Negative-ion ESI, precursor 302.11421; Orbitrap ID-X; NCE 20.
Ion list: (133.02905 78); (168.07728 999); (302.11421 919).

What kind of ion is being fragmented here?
[M-H]-
Formula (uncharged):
C15H17N3O4
Which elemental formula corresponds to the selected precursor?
C15H16N3O4-
Fragment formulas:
168.07728 C7H10N3O2-, 133.02905 C8H5O2-
RDBE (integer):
9
Functional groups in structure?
amide; imide; phenol; urea; benzene ring; piperidine
What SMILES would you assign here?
N1C(=O)NC2(CCCN(C(=O)Cc3ccc(O)cc3)C2)C1=O
